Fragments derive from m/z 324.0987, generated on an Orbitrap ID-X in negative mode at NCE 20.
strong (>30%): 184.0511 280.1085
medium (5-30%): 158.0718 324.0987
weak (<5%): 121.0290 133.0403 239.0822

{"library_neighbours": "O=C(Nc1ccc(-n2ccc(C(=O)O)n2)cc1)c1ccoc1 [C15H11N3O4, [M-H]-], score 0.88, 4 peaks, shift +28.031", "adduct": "[M-H]-", "neutral_mass": "325.1063", "formula": "C17H15N3O4", "precursor_ion": "C17H14N3O4-", "fragments": "280.1085 C16H14N3O2-, 184.0511 C10H6N3O-, 158.0718 C9H8N3-, 121.0290 C7H5O2-", "smiles": "Cc1ccc(CC(=O)Nc2cccc(-n3ccc(C(=O)O)n3)c2)o1"}
